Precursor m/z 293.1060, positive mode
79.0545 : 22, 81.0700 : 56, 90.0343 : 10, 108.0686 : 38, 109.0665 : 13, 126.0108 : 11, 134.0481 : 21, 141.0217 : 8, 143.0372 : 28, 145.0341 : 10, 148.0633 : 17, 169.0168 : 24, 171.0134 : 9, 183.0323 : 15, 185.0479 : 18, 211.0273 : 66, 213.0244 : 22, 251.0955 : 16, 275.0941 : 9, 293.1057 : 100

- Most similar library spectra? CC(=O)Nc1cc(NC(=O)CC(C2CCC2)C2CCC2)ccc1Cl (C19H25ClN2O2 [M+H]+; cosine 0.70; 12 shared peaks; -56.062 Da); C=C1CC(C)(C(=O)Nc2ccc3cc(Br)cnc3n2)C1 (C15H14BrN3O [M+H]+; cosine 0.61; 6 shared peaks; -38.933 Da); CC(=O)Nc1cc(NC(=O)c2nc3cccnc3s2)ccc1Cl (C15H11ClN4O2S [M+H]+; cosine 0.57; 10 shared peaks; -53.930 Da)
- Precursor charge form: [M+H-H2O]+
- Molecule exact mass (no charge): 310.1084
- Empirical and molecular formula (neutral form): C15H19ClN2O3
- Fragment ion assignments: 211.0273 C9H8ClN2O2+; 143.0372 C6H8ClN2+; 81.0700 C6H9+
- Give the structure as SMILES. CC(=O)Nc1cc(NC(=O)C2CCC(O)CC2)ccc1Cl
- Instrument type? Bruker timsTOF Pro 2
- Collision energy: 20/40/60 eV combined
- CCS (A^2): 168.4
